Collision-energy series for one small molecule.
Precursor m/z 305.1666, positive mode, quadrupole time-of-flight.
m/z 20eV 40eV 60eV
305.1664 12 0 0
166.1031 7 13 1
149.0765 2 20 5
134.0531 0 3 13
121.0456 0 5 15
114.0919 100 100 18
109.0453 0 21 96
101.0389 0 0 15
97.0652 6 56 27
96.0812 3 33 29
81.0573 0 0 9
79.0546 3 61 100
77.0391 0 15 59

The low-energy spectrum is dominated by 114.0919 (C6H12NO+), the high-energy spectrum by 79.0546 (C6H7+).
Adduct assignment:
[M+H]+
Write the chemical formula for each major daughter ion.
166.1031 C10H13FN+; 149.0765 C10H10F+; 134.0531 C9H7F+; 121.0456 C8H6F+; 114.0919 C6H12NO+; 109.0453 C7H6F+; 101.0389 C8H5+; 97.0652 C6H9O+
State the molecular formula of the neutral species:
C17H21FN2O2
Any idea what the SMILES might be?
O=C(NCC1(c2cccc(F)c2)CC1)NC1CC2CCC1O2
